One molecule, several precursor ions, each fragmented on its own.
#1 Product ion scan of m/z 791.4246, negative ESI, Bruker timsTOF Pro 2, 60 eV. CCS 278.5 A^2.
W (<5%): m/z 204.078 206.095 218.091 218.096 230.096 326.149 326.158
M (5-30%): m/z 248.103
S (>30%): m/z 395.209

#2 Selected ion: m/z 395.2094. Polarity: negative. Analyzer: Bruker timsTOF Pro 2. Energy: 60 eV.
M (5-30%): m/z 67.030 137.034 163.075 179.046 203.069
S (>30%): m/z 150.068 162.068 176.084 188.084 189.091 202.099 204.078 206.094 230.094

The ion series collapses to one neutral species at 396.2159 from 791.4246 as [2M-H]-; 396.2167 from 395.2094 as [M-H]-.
What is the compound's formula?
C22H28N4O3
Which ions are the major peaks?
from the [2M-H]- precursor, 395.209 C22H27N4O3-, 326.149 C18H20N3O3-, 248.103 C12H14N3O3-
Output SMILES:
Cc1nc(N2CCOCC2)[nH]c(=O)c1CCC(=O)N1Cc2ccccc2CC1C
